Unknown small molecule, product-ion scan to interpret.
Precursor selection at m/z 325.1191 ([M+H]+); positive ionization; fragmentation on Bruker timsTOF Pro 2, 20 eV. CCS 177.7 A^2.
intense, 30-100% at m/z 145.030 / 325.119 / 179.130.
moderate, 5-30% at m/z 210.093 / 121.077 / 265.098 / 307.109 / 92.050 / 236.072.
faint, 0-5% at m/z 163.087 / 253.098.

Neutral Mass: 324.1110
Precursor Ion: C18H17N2O4+
Fragments: 307.109 C18H15N2O3+; 265.098 C16H13N2O2+; 253.098 C15H13N2O2+; 236.072 C15H10NO2+; 163.087 C9H11N2O+; 145.030 C9H5O2+; 121.077 C7H9N2+; 92.050 C6H6N+
Neutral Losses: H2O (water) to 307.109, C2H4O2 (acetic acid) to 265.098
Formula: C18H16N2O4
Rdbe: 12
Groups: carboxylic acid, amide, benzene ring, pyridine, furan
Smiles: O=C(O)CCN(Cc1cccnc1)C(=O)c1coc2ccccc12
Name: 3-[1-(1-benzofuran-3-yl)-N-[(pyridin-3-yl)methyl]formamido]propanoic acid
